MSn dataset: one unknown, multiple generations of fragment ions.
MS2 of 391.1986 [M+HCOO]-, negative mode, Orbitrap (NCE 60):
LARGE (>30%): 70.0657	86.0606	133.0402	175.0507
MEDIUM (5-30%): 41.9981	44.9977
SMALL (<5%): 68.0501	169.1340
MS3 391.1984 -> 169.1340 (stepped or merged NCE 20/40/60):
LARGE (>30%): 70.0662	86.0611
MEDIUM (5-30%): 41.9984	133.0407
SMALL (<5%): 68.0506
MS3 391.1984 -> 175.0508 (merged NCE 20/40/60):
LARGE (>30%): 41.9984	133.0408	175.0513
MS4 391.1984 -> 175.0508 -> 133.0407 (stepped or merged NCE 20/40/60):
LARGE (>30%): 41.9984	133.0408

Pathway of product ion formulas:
C19H27N4O5- -(C10H10N2O4)-> C9H17N2O-
C19H27N4O5- -(C10H20N2O3)-> C9H7N2O2- -(C2H2O)-> C7H5N2O-
FORMULA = C18H26N4O3
SMILES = CC(=O)Nc1cccc(NC(=O)N2CCCN(C(=O)C(C)C)CC2)c1
